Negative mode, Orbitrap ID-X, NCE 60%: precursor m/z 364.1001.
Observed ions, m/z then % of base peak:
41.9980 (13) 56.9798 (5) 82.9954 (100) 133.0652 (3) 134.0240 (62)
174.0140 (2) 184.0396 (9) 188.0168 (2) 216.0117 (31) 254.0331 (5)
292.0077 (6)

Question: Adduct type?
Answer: [M-H]-
Question: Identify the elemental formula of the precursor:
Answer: C21H18NO3S-
Question: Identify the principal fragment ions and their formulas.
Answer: 216.0117 C11H6NO2S-, 134.0240 C7H4NO2-, 82.9954 C4H3S-, 41.9980 CNO-
Question: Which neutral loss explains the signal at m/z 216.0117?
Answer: C10H12O
Question: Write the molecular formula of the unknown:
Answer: C21H19NO3S
Question: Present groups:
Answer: amide; ketone; benzene ring; thiophene
Question: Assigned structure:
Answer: Cc1ccc(C(=O)COc2cccc(NC(=O)c3cccs3)c2)cc1C
